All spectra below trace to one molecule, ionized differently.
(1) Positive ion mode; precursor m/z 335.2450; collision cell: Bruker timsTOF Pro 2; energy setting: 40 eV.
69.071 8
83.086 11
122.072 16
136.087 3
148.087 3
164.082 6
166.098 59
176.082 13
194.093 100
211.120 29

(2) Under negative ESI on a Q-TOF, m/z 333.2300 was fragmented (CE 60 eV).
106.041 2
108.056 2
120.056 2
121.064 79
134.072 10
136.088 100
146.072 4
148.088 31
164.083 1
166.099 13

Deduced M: 334.2377 from 335.2450 as [M+H]+, 334.2373 from 333.2300 as [M-H]-.
Formula: C18H30N4O2
Fragments: from the [M-H]- precursor, 166.099 C8H12N3O-; 148.088 C8H10N3-; 136.088 C7H10N3-; 134.072 C7H8N3-; 121.064 C8H9O-
Smiles: C1CCC(CCC)C(NC(=O)Cc2nnc(C3CCOCC3)[nH]2)C1
